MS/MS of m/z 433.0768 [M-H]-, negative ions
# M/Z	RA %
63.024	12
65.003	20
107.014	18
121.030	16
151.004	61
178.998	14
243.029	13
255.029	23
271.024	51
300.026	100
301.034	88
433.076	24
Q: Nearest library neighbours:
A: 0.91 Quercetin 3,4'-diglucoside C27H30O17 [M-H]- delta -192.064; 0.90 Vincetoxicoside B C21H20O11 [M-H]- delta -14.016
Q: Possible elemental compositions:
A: C18H20F2O8S (-1.4 ppm), C20H18O11 (-1.9 ppm), C15H20F5N2O3PS (-2.7 ppm), C12H24FN4O6PS2 (-4.2 ppm), C19H22ClF2O5P (-4.8 ppm); 161 CHNOPSFCl formulas within 5 ppm
Q: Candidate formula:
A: C20H18O11
Q: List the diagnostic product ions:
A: 151.004 = flavonoid A-ring RDA ion (1,3A-)
Q: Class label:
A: Flavonoids / Flavonoid glycosides
Q: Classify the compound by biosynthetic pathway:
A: Shikimates and Phenylpropanoids / Flavonoids / Flavonols
Q: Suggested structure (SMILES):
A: c1(O)cc(O)c2c(=O)c(OC3OC(CO)C(O)C3O)c(-c3ccc(O)c(O)c3)oc2c1
Q: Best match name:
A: Avicularin
Q: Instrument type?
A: Orbitrap ID-X, MSn scans merged into one pseudo-MS2
Q: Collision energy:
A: merged NCE 20/30/40/60
